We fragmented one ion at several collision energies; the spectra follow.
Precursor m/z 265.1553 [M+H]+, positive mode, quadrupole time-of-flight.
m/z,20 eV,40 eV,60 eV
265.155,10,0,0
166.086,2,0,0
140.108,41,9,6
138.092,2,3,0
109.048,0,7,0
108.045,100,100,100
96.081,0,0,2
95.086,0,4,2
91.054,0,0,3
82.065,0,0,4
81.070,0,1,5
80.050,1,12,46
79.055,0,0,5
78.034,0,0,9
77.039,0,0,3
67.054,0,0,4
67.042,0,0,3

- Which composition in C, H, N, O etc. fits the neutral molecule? C14H20N2O3
- Assigned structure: Cn1cccc1C(=O)N1CCCCC1CCC(=O)O
